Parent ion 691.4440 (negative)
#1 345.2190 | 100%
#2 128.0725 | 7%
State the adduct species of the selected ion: [2M-H]-
Anyone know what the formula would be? C20H30N2O3
Can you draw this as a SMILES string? CN(CC(=O)N1CCC(C(=O)O)CC1)Cc1ccc(C(C)(C)C)cc1
MS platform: Bruker timsTOF Pro 2
CE: stepped 20/40/60 eV
Collision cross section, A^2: 270.8
